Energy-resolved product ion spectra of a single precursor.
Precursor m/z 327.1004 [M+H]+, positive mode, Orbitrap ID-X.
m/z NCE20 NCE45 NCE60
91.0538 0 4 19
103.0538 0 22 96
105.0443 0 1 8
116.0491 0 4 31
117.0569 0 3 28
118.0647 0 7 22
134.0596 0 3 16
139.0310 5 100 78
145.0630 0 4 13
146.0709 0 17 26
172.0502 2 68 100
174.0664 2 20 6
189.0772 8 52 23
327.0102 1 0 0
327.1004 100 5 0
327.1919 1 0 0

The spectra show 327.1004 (C17H16ClN4O+) as the strongest signal at low energy, with 172.0502 (C9H6N3O+) taking its place at high energy.
{"fragments": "189.0772 C9H9N4O+, 174.0664 C9H8N3O+, 172.0502 C9H6N3O+, 146.0709 C8H8N3+, 145.0630 C8H7N3+, 139.0310 C8H8Cl+, 134.0596 C8H8NO+, 118.0647 C8H8N+", "formula": "C17H15ClN4O", "smiles": "CC(NC(=O)c1cn[nH]c1-c1cccnc1)c1ccc(Cl)cc1"}
